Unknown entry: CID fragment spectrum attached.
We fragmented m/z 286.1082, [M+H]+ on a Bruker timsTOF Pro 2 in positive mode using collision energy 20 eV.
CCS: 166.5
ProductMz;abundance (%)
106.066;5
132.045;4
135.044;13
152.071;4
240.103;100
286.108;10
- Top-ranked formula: C16H15NO4
- Predicted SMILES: Cc1ccc(C(=O)Nc2cccc(CC(=O)O)c2)c(O)c1
- Name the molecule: 2-[3-(2-hydroxy-4-methylbenzamido)phenyl]acetic acid
